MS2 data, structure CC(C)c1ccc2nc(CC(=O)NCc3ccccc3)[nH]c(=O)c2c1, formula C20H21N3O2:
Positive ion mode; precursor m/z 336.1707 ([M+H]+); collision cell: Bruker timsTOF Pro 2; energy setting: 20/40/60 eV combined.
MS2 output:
91.0551 88 C7H7+
116.0508 3 C8H6N+
117.0705 4
143.0737 5
156.0690 5 C10H8N2+
158.0964 7
160.0725 3
171.0926 27 C11H11N2+
172.0766 16 C11H10NO+
174.0918 11
186.0813 10 C11H10N2O+
201.1032 41 C12H13N2O+
203.1179 5 C12H15N2O+
229.0980 17 C13H13N2O2+
336.1714 100 C20H22N3O2+
CCS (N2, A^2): 190.8
